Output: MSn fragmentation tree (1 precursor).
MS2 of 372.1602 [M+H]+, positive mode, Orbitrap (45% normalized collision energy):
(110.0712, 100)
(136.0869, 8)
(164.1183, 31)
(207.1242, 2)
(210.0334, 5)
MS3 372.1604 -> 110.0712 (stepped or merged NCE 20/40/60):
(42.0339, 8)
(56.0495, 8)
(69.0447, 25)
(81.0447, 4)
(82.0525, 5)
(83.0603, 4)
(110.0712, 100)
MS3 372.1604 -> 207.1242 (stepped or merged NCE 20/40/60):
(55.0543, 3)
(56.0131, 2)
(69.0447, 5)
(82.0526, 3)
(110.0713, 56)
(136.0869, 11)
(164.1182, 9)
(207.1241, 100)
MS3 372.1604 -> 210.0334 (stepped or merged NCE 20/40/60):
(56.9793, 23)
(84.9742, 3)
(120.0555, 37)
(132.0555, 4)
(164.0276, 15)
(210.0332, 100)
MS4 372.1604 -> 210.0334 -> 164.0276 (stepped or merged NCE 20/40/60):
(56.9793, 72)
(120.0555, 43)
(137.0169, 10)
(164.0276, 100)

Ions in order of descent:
C17H22N7OS+ -(C12H14N4OS)-> C5H8N3+
C17H22N7OS+ -(C7H7N3S)-> C10H15N4O+
Q: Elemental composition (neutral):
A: C17H21N7OS
Q: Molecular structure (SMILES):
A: Cn1cc(-c2nc(C(=O)NC3CCN(c4nccn4C)CC3)cs2)cn1
